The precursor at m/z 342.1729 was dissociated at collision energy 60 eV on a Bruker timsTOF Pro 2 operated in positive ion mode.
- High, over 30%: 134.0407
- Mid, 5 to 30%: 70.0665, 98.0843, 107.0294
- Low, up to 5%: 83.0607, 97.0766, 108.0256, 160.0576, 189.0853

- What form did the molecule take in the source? [M+H]+
- What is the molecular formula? C18H20FN5O
- Annotation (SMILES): CN1CCN(Cc2ccc(C#N)c(F)c2)CC1c1nc(C2CC2)no1
